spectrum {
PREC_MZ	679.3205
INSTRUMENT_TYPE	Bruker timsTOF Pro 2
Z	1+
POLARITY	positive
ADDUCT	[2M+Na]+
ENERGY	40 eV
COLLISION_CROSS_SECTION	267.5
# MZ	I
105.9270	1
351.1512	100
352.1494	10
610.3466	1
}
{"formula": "C16H20N6O2", "rdbe": "10"}
